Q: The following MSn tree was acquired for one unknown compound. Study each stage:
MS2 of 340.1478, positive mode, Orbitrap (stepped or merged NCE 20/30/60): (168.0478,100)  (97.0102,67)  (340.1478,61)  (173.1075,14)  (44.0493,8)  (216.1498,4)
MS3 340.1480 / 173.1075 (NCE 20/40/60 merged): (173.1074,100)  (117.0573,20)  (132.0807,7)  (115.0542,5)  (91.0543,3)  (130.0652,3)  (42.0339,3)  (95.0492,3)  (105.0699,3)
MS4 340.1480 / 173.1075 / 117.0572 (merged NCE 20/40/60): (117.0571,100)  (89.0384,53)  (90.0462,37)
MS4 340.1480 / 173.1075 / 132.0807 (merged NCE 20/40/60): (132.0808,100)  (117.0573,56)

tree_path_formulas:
C19H22N3OS+, minus C8H9NOS gives C11H13N2+, minus C2H3N gives C9H10N+
Adduct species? [M+H]+. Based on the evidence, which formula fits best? C19H21N3OS. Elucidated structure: Cc1nn(CCNC(=O)Cc2cccs2)c(C)c1-c1ccccc1.
